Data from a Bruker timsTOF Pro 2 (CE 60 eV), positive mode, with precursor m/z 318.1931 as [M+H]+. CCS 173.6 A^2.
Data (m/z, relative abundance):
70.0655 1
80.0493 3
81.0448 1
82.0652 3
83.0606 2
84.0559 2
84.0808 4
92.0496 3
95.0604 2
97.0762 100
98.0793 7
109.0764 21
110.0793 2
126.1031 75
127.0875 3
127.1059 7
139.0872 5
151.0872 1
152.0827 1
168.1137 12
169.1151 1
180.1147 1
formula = C16H23N5O2
smiles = Cc1cc(C)n(CCC(=O)N2CCCC(c3noc(C)n3)C2)n1
